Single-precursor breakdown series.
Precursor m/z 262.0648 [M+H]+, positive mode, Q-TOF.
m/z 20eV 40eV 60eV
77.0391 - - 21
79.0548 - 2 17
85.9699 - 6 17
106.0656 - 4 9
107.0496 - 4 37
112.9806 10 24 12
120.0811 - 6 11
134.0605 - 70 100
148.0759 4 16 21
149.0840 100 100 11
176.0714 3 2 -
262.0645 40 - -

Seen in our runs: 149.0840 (C9H11NO+) tops the low-energy scan, 134.0605 (C8H8NO+) tops the high-energy scan.
formula: C12H11N3O2S
smiles: Cc1ccc2c(c1)OCCN2C(=O)c1cnsn1
name: 7-methyl-4-(1,2,5-thiadiazole-3-carbonyl)-3,4-dihydro-2H-1,4-benzoxazine
